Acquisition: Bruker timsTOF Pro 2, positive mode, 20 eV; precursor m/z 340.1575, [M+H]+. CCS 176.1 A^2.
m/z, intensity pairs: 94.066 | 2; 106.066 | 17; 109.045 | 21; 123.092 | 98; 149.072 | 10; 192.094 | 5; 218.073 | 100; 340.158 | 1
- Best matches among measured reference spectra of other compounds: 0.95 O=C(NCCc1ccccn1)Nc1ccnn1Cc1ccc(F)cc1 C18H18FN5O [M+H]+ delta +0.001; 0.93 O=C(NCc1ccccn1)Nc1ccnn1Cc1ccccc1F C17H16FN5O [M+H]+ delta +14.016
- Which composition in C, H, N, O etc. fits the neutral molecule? C18H18FN5O
- Major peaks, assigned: 218.073 C11H9FN3O+; 192.094 C10H11FN3+; 149.072 C8H9N2O+; 123.092 C7H11N2+; 109.045 C7H6F+; 106.066 C7H8N+
- Compound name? 3-{1-[(2-fluorophenyl)methyl]-1H-pyrazol-5-yl}-1-[2-(pyridin-2-yl)ethyl]urea
- Top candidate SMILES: O=C(NCCc1ccccn1)Nc1ccnn1Cc1ccccc1F
